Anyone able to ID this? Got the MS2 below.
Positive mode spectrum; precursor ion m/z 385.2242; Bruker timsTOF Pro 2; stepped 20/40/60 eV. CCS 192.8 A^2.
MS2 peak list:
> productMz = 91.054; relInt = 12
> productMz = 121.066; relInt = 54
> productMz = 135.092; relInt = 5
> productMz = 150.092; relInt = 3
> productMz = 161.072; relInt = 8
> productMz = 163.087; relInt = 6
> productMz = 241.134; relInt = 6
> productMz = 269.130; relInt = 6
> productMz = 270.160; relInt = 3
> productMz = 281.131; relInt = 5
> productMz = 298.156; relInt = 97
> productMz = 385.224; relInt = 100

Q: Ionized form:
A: [M+H]+
Q: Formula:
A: C21H28N4O3
Q: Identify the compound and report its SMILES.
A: COc1cccc(CNCC2CCn3ncc(C(=O)N4CCOCC4)c3C2)c1
